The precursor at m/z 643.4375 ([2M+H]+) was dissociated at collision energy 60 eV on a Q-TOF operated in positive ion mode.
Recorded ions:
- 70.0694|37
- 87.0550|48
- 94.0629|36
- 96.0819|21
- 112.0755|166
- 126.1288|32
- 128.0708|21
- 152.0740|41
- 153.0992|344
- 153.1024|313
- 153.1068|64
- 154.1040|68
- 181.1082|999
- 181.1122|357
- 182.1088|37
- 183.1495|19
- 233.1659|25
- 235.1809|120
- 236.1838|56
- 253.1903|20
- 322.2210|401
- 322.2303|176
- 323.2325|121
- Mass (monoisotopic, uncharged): 321.2165
- Give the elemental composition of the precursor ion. C32H55N10O4+
- Best-fit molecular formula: C16H27N5O2
- Substructures: amide, alcohol, tertiary amine, pyrrolidine
- Annotated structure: CC1CCC(NC(=O)CN2CCC(O)(Cn3ccnn3)C2)CC1
